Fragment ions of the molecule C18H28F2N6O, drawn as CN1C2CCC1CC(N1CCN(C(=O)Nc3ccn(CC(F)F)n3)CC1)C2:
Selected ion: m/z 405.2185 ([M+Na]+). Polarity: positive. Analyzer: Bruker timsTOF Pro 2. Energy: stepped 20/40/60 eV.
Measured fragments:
data <- data.frame(mz = c(101.1067, 232.1776, 242.1195, 292.2093, 405.2209),
  y = c(230, 573, 64, 174, 999),
  ann = c(NA, "C12H23N3Na+", "C8H15F2N5Na+", NA, "C18H28F2N6NaO+"))
Collision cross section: 203.2
